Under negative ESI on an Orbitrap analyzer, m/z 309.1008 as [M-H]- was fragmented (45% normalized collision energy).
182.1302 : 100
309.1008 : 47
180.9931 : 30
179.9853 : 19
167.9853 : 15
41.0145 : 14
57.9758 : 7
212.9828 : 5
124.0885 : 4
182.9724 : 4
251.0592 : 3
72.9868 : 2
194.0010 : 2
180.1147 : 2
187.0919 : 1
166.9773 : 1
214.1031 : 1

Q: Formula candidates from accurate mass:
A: C11H17F3N4OS (+1.8 ppm), C8H18F4N4O2S (-1.9 ppm), C14H11FN8 (-3.2 ppm); 22 CHNOPSFCl formulas within 5 ppm
Q: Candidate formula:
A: C11H17F3N4OS
Q: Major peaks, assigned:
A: 251.0592 C8H10F3N4S-, 179.9853 C4HF3N3S-, 167.9853 C3HF3N3S-
Q: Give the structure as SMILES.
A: CC1(C)CN(CCNc2nc(C(F)(F)F)ns2)CCO1
